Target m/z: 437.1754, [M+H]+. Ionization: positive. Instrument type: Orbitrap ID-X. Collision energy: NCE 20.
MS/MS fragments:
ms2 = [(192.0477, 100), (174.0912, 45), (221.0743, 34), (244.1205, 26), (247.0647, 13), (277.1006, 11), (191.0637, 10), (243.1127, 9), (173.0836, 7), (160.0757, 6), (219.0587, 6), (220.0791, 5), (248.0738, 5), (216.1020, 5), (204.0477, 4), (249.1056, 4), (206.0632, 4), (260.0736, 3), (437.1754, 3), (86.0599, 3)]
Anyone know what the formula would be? C22H24N6O2S. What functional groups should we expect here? amide; methoxy; thioether; benzene ring; indole. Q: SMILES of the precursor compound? COc1ccc2c(CCNC(=O)C(C)Sc3nnnn3-c3cccc(C)c3)c[nH]c2c1.
